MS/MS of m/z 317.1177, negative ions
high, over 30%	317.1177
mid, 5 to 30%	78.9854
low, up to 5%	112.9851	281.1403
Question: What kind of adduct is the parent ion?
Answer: [M-H]-
Question: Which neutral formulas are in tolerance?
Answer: C13H22N2O5S (+0.1 ppm), C16H19ClN4O (+0.7 ppm), C16H18F4O2 (+2.1 ppm), C10H23FN2O6S (-3.5 ppm), C14H23FN2OS2 (+4.4 ppm); 27 CHNOPSFCl formulas within 5 ppm
Question: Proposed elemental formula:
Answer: C16H19ClN4O
Question: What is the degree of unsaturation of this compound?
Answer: 9
Question: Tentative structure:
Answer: CC(c1ccc(Cl)cc1)N(C)C(=O)C1CCc2n[nH]nc2C1
Question: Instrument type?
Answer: Orbitrap ID-X
Question: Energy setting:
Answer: 20% (normalized)
